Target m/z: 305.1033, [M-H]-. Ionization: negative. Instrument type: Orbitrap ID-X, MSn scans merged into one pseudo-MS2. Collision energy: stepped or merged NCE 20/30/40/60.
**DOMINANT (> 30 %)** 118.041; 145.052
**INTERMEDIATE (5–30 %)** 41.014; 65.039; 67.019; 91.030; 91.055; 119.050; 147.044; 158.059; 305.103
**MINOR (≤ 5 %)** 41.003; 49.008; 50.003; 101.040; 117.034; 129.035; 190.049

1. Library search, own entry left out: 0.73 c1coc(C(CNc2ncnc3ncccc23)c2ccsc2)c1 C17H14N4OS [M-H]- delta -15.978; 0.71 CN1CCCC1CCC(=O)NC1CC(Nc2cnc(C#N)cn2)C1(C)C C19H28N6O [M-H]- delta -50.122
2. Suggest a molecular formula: C17H14N4O2
3. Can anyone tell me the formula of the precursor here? C17H13N4O2-
4. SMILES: c1coc(C(CNc2ncnc3cnccc23)c2ccco2)c1
5. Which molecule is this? N-[2,2-Bis(furan-2-yl)ethyl]pyrido[3,4-d]pyrimidin-4-amine
